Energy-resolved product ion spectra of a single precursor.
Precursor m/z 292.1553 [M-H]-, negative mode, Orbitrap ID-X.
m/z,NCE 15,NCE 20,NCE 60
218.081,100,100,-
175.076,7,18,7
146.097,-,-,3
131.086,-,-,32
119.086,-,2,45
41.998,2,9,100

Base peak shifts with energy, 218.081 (C12H12NO3-) first, then 41.998 (CNO-) at the top of the ramp.
FORMULA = C16H23NO4
NAME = Boc-Phe(3,5-Me)-OH
SMILES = Cc1cc(C)cc(CC(NC(=O)OC(C)(C)C)C(=O)O)c1
